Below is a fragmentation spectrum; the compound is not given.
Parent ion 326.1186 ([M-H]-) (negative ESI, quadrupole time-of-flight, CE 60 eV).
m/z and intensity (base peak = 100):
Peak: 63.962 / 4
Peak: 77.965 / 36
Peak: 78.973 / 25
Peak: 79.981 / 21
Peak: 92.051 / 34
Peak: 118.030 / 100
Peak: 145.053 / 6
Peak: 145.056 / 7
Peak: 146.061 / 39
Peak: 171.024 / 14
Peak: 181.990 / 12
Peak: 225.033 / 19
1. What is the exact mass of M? 327.1253
2. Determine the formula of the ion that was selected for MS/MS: C14H20N3O4S-
3. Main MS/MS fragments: 225.033 C9H9N2O3S-; 181.990 C7H4NO3S-; 146.061 C9H8NO-; 118.030 C7H4NO-; 92.051 C6H6N-; 79.981 H2NO2S-; 78.973 HNO2S-; 77.965 NO2S-
4. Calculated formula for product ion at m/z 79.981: H2NO2S-
5. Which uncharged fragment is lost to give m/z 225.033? C5H11NO
6. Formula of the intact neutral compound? C14H21N3O4S
7. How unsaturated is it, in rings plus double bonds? 6
8. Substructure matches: amide; tertiary amine; sulfonamide; benzene ring; morpholine
9. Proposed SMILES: CC1CN(C(C)C(=O)Nc2ccc(S(N)(=O)=O)cc2)CCO1
